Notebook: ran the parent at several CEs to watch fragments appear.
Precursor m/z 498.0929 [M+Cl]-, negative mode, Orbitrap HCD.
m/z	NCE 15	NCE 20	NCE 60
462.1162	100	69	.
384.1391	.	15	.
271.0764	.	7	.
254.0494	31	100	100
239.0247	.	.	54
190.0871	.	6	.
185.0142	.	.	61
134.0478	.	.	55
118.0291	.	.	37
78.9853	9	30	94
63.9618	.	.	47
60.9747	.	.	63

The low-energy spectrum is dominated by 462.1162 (C21H24N3O5S2-), the high-energy spectrum by 254.0494 (C11H12NO4S-).
List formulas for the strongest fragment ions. 462.1162 C21H24N3O5S2-; 384.1391 C20H22N3O3S-; 254.0494 C11H12NO4S-; 78.9853 CH3O2S-; 63.9618 O2S-; 60.9747 CHOS-. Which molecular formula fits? C21H25N3O5S2. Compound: N-(4-methoxyphenyl)-N-(1-methyl-2-oxo-2-{2-[4-(3-thietanyloxy)benzylidene]hydrazino}ethyl)methanesulfonamide. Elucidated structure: COc1ccc(N(C(C)C(=O)NN=Cc2ccc(OC3CSC3)cc2)S(C)(=O)=O)cc1.
